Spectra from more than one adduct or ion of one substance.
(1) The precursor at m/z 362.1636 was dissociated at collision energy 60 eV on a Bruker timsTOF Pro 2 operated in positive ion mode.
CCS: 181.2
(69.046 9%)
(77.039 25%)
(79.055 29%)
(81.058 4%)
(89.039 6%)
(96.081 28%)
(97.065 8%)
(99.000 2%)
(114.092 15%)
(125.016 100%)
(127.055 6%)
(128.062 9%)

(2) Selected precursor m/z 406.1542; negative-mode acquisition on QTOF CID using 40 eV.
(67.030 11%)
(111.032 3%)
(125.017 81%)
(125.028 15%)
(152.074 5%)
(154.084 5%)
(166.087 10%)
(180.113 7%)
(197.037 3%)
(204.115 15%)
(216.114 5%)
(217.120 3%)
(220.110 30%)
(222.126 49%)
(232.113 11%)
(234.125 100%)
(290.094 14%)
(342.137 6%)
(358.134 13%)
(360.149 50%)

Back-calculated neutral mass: 361.1563 from 362.1636 as [M+H]+; 361.1560 from 406.1542 as [M+HCOO]-.
Formula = C19H24ClN3O2
Fragments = from the [M+H]+ precursor, 125.016 C7H6Cl+; 114.092 C6H12NO+; 96.081 C6H10N+; 79.055 C6H7+; 77.039 C6H5+
Name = rac-4-(2-chlorophenyl)-N-[(1R,2R)-2-hydroxy-4-[(1H-pyrazol-1-yl)methyl]cyclopentyl]butanamide
Smiles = O=C(CCCc1ccccc1Cl)NC1CC(Cn2cccn2)CC1O
